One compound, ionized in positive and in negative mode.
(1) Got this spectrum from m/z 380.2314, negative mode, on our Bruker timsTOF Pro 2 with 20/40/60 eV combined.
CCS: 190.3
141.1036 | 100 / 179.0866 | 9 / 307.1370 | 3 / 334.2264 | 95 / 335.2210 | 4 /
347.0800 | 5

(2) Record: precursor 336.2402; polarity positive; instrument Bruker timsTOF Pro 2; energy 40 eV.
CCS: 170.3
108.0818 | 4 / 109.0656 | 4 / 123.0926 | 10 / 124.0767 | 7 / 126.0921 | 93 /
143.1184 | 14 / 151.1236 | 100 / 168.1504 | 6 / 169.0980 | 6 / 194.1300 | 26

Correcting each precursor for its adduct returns 335.2332 from 380.2314 as [M+HCOO]-, 335.2329 from 336.2402 as [M+H]+.
Q: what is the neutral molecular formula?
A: C17H29N5O2
Q: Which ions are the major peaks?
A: from the [M+H]+ precursor, 194.1300 C10H16N3O+, 151.1236 C9H15N2+, 143.1184 C7H15N2O+, 126.0921 C7H12NO+, 123.0926 C7H11N2+
Q: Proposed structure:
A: Cc1nn(C)c(C)c1CC(C)NC(=O)N1CCCC(CC(N)=O)C1
Q: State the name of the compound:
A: 3-(carbamoylmethyl)-N-[1-(1,3,5-trimethyl-1H-pyrazol-4-yl)propan-2-yl]piperidine-1-carboxamide
